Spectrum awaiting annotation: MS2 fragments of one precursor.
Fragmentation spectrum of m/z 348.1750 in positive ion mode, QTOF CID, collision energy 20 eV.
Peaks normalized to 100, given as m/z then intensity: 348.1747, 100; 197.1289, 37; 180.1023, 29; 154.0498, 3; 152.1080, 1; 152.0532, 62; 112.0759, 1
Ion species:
[M+H]+
Report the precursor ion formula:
C18H26N3O2S+
So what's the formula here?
C18H25N3O2S
RDBE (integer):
8
Which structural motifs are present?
amide, piperidine, thiazole
Top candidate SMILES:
O=C(NC1(c2nccs2)CCCC1)C1CCCN(C(=O)C2CC2)C1
